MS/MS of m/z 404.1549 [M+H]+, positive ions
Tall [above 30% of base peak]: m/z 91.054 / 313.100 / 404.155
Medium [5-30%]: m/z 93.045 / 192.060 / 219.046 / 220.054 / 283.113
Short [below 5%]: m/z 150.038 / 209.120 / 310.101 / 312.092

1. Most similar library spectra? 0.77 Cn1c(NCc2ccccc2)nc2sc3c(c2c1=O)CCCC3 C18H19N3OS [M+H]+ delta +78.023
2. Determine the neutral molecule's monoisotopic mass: 403.1467
3. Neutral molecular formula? C22H21N5OS
4. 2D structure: Cc1cnc(C(=O)Nc2nc(-c3cc(C)n(Cc4ccccc4)c3C)cs2)cn1
5. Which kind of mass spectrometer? Bruker timsTOF Pro 2
6. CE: stepped 20/40/60 eV
7. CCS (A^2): 205.6
